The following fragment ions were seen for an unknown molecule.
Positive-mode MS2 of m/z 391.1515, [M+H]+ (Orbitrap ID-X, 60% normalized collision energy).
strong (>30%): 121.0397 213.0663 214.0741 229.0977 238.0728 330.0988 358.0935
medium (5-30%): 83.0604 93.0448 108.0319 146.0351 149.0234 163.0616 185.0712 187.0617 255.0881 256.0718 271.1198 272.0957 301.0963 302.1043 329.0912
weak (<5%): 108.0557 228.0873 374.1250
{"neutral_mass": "390.1440", "precursor_ion": "C20H19N6O3+", "formula": "C20H18N6O3", "smiles": "COc1ccc(-c2cc3nccn3c(Nc3ncccc3C(N)=O)n2)cc1OC", "name": "BAY 61-3606"}
